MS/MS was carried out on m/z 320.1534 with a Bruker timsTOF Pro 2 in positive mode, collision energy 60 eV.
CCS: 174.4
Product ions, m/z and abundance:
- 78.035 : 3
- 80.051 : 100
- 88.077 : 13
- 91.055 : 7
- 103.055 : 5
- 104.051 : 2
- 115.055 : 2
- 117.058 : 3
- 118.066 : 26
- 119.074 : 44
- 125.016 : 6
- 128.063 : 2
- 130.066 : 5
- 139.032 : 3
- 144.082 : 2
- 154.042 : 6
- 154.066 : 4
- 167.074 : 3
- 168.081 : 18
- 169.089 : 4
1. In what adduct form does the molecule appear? [M+H]+
2. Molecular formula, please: C17H22ClN3O
3. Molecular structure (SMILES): Clc1cccc(C(CNCc2cc[nH]c2)N2CCOCC2)c1
4. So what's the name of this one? [2-(3-chlorophenyl)-2-(morpholin-4-yl)ethyl][(1H-pyrrol-3-yl)methyl]amine
